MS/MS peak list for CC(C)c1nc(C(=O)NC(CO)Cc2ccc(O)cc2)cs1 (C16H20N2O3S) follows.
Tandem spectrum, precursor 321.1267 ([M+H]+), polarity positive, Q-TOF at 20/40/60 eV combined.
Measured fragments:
|Product m/z|Abund|annotation|
|:-:|:-:|:-:|
|107.0496|1.00|C7H7O+|
|154.0330|0.64|C7H8NOS+|
|321.1270|0.31|C16H21N2O3S+|
|303.1163|0.30|C16H19N2O2S+|
|171.0591|0.09|C7H11N2OS+|
|77.0394|0.08|C6H5+|
|83.9909|0.08|C3H2NS+|
|150.0919|0.07|C9H12NO+|
|172.0461|0.06||
|133.0654|0.06|C9H9O+|
|126.0379|0.06|C6H8NS+|
|105.0710|0.03|C8H9+|
|197.0748|0.03|C9H13N2OS+|
|153.0486|0.02|C7H9N2S+|
|121.0657|0.02|C8H9O+|
Ion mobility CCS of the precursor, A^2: 174.0
